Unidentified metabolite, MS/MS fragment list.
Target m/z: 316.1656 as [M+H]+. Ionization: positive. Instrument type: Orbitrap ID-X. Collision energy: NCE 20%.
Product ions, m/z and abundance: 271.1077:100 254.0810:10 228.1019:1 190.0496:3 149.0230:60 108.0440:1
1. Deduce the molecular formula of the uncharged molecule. C17H21N3O3
2. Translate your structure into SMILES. CN(C)C(CNC(=O)c1ccc2c(c1)OCO2)c1cccn1C
